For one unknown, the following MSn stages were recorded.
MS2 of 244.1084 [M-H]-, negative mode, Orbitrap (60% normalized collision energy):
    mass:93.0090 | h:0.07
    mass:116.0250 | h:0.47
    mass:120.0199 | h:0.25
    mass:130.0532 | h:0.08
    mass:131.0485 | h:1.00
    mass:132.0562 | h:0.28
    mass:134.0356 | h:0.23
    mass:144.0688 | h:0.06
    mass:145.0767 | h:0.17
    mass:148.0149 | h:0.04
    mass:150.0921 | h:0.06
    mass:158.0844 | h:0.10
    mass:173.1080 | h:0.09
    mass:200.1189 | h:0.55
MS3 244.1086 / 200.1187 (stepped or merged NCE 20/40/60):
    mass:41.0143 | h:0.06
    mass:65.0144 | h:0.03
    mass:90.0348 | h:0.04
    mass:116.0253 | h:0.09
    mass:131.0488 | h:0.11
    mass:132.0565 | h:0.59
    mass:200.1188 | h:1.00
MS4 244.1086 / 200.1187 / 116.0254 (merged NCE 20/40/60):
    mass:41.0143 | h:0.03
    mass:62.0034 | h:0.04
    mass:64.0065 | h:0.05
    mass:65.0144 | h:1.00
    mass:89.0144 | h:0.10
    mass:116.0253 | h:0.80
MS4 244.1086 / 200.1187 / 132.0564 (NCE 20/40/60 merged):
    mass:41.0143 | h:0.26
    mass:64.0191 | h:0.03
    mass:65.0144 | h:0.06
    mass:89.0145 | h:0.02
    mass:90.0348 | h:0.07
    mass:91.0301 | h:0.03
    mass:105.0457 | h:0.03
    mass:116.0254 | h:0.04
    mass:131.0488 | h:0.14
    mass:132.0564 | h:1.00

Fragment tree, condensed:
C13H14N3O2-, minus CO2 gives C12H14N3-, minus C6H12 gives C6H2N3-
C13H14N3O2-, minus CO2 gives C12H14N3-, minus C5H8 gives C7H6N3-
What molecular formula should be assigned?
C13H15N3O2
Proposed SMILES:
Cc1cc(C(=O)O)c2cnn(C3CCCC3)c2n1
Give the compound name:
1-cyclopentyl-6-methyl-1H-pyrazolo[3,4-b]pyridine-4-carboxylic acid
